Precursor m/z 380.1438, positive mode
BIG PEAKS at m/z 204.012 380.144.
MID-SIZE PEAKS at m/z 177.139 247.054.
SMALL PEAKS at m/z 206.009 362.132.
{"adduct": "[M+H]+", "candidate_formulas": "C12H23FN7O2PS (+2.5 ppm), C21H21N3O2S (+2.8 ppm), C13H25N5O4S2 (+4.6 ppm); 109 CHNOPSFCl formulas within 10 ppm", "formula": "C21H21N3O2S", "smiles": "c1(C)cccc(N2CCN(C(=O)c3ccc(-c4cccs4)[nH]c3=O)CC2)c1", "instrument": "Bruker timsTOF Pro 2", "collision_energy": "20 eV", "ccs": "193.1"}
